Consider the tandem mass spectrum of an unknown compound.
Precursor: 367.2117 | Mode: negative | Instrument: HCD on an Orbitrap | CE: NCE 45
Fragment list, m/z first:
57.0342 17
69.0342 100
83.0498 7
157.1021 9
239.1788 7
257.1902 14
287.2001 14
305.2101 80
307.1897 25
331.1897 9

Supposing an [M-H]- ion, M works out to 367.2117 + 1.0073 = 368.2190 Da.
20 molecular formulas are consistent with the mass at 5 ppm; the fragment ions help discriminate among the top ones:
C14H33N4O5P +0.3 ppm, 97%
C18H34F2O3S -1.9 ppm, 93%
C20H32O6 -2.5 ppm, 94%
Parsimony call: C20H32O6 (-2.5 ppm, RDBE 5) beats C14H33N4O5P, which covers the fragments equally but needs more heteroatom kinds.
Product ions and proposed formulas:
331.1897 C20H27O4-, loss of two waters (H4O2)
307.1897 C18H27O4-, loss of C2H4O2
305.2101 C19H29O3-, loss of CH2O3
287.2001 C19H27O2-, loss of CH4O4
257.1902 C18H25O-, loss of C2H6O5
69.0342 C4H5O-, loss of C16H26O5
57.0342 C3H5O-, loss of C17H26O5
Possible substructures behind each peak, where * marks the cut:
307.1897 *C(=CCC1C(=C)CCC2C(C)(CO)C(O)CCC12C)C(=O)O
Pretty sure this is C=C1CCC2C(C)(CO)C(O)CCC2(C)C1CC=C(C(=O)O)C(O)CO - formula checks out as C20H32O6.
Chemical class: Prenol lipids / Diterpenoids
